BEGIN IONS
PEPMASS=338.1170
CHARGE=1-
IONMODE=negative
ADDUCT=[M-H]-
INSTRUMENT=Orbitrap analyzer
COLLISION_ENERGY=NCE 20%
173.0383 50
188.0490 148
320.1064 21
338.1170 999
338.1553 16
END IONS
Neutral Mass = 339.1253
Formula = C15H21N3O4S
Fragments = 188.0490 C6H10N3O2S-; 173.0383 C6H9N2O2S-
Smiles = Cc1nn(C)c(C)c1S(=O)(=O)NCC1(O)CCCc2occc21
